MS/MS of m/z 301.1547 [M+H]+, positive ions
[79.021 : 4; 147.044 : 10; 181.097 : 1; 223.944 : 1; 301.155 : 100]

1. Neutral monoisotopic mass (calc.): 300.1474
2. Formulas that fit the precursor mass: C17H20N2O3 (+0.1 ppm), C10H20N8OS (-2.2 ppm), C11H21N6O2P (+3.5 ppm), C14H21FN2O4 (-3.7 ppm); 15 CHNOPSFCl formulas within 5 ppm
3. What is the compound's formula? C17H20N2O3
4. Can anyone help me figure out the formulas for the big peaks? 147.044 C9H7O2+
5. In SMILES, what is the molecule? O=C1CC2(CCN(C(=O)c3ccc4c(c3)COC4)CC2)CN1
6. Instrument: Orbitrap ID-X
7. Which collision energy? NCE 20
